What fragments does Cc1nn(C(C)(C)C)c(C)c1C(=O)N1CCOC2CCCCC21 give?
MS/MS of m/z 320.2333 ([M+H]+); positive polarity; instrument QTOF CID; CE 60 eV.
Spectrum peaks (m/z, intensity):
INTENSE, > 30 %: [123.0557 [C6H7N2O+]]
MODERATE, 5–30 %: [79.0544 [C6H7+]	81.0701 [C6H9+]	95.0607 [C5H7N2+]	96.0445 [C5H6NO+]	142.1230 [C8H16NO+]]
FAINT, ≤ 5 %: [70.0290 [C3H4NO+]	82.0291 [C4H4NO+]]
